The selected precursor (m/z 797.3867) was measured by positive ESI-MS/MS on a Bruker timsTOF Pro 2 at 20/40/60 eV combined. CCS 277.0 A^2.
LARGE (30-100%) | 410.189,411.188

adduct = [2M+Na]+
neutral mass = 387.1980
formula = C21H29N3O2S
rdbe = 9
smiles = Cc1ccc(C(=O)N2CCN(C3CN(C(=O)C45CCCCC4C5)C3)CC2)s1
